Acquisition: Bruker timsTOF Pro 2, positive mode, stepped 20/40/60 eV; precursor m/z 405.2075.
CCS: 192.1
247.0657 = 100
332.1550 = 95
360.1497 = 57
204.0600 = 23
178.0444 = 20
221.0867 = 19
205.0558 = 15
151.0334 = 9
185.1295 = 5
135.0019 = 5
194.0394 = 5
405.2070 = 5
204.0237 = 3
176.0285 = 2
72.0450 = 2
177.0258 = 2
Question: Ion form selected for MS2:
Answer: [M+H]+
Question: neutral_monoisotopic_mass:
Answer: 404.1994
Question: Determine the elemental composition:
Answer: C19H28N6O2S
Question: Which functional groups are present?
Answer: amide, urea, piperazine, thiophene, pyrimidine
Question: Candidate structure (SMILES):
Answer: CC(C)CC(NC(=O)N1CCN(c2ncnc3sccc23)CC1)C(=O)N(C)C
